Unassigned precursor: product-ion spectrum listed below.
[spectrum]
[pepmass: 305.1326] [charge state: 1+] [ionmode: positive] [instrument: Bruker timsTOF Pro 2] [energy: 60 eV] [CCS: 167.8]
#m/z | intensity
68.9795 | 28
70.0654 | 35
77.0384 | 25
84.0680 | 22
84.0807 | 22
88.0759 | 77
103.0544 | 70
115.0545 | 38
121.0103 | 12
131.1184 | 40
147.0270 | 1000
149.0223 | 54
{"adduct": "[M+H]+", "formula": "C16H20N2O2S", "smiles": "C1CN(CCO)CCN1C(=O)Cc1csc2ccccc12"}
